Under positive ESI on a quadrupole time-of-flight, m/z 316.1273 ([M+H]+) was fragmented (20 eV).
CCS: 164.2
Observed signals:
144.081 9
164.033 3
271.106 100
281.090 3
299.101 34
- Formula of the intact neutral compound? C14H16F3N3O2
- 2D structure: Cc1cccc(NC2CCN(CC(F)(F)F)C2=O)c1C(N)=O
